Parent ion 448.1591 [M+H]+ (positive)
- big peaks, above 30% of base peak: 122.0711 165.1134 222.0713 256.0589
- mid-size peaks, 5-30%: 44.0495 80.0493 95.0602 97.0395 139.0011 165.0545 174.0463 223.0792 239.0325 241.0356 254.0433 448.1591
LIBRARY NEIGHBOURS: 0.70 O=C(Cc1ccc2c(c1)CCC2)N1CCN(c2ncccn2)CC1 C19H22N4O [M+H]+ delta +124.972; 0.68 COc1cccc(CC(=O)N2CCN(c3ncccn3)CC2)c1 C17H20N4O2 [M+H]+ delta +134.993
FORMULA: C24H22FN5OS
SMILES: O=C(Cc1c(Sc2cccc(F)c2)[nH]c2ccccc12)N1CCN(c2ncccn2)CC1
NAME: 2-{2-[(3-FLUOROPHENYL)SULFANYL]-1H-INDOL-3-YL}-1-[4-(PYRIMIDIN-2-YL)PIPERAZIN-1-YL]ETHAN-1-ONE
INSTRUMENT: Orbitrap ID-X, MSn scans merged into one pseudo-MS2
COLLISION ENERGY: merged NCE 20/30/40/60
